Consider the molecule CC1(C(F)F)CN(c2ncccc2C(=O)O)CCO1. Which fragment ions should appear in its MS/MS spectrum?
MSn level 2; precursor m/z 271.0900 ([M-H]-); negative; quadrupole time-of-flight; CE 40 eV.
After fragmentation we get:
-----
94.030:100
119.061:74
93.046:19
92.051:19
117.046:16
87.025:11
93.016:6
157.077:6
107.061:3
159.056:3
131.061:3
143.062:3
-----
